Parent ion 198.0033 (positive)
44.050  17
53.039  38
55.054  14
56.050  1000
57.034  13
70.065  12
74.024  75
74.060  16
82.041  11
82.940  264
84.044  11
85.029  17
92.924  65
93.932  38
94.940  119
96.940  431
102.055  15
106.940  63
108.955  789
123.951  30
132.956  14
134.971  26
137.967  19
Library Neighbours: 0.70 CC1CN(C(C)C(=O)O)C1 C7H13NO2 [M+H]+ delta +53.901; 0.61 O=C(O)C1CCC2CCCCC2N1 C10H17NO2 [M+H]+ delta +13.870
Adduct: [M+H]+
Formula: C5H11NO2Se
Np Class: Amino acids and Peptides; Small peptides
Name: L-selenomethionine
Smiles: C[Se]CCC(N)C(=O)O
Reported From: Homo sapiens, Allium sativum
Instrument: Orbitrap ID-X
Collision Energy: NCE 60
